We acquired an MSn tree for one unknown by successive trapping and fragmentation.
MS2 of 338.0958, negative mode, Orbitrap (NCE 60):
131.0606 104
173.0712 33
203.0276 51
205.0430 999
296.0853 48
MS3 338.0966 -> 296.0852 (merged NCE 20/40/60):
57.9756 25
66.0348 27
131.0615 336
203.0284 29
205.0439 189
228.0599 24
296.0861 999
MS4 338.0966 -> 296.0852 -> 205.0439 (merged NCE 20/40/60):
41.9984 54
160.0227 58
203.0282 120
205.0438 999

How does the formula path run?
C18H16N3O2S- -(C2H2O)-> C16H14N3OS- -(C6H5N)-> C10H9N2OS-
adduct	[M-H]-
formula	C18H17N3O2S
smiles	CC(=O)Nc1cccc(Oc2nc(C)nc3sc4c(c23)CCC4)c1
name	N-{3-[(2-methyl-6,7-dihydro-5H-cyclopenta[4,5]thieno[2,3-d]pyrimidin-4-yl)oxy]phenyl}acetamide
